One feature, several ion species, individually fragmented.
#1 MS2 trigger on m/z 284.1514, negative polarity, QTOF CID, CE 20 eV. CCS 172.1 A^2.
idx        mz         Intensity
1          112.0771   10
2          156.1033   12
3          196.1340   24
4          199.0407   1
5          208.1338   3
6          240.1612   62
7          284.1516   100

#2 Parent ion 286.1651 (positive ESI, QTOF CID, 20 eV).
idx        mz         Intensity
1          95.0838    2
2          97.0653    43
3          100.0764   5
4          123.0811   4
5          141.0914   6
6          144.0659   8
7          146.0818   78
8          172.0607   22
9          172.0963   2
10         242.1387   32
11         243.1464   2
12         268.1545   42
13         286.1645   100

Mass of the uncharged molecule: 285.1587 from 284.1514 as [M-H]-, 285.1578 from 286.1651 as [M+H]+.
1. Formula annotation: C14H23NO5
2. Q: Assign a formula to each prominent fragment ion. from the [M+H]+ precursor, 268.1545 C14H22NO4+, 242.1387 C12H20NO4+, 172.0607 C7H10NO4+, 146.0818 C6H12NO3+, 97.0653 C6H9O+
3. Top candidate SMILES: COC1(C(=O)O)CCN(C(=O)C2C(C)OC(C)C2C)C1
4. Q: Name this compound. 3-methoxy-1-(2,4,5-trimethyloxolane-3-carbonyl)pyrrolidine-3-carboxylic acid
